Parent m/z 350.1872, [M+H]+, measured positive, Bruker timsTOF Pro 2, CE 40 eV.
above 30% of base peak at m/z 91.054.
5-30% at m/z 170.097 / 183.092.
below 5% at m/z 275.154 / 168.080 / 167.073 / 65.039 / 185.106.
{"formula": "C21H23N3O2", "smiles": "c1ccc(N2CCC(NC(=O)COCc3ccccc3)CC2)c(C#N)c1", "name": "2-(benzyloxy)-N-[1-(2-cyanophenyl)piperidin-4-yl]acetamide"}
